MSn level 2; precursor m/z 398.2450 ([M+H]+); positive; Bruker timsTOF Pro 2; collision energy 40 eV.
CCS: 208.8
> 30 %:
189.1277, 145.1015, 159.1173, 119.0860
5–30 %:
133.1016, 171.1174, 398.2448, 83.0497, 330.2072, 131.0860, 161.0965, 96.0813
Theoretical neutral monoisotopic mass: 397.2365
Determine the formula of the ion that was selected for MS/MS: C23H32N3O3+
What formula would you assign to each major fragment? 189.1277 C13H17O+, 159.1173 C12H15+, 145.1015 C11H13+
Ion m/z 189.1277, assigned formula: C13H17O+
What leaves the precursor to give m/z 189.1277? C10H15N3O2
What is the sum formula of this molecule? C23H31N3O3
Rings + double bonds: 10
Substructures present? amide; alcohol; benzene ring; imidazole
Proposed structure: Cc1ccc(C2(C(=O)NC3CC(Cn4ccnc4)CC3O)CCOCC2)cc1C
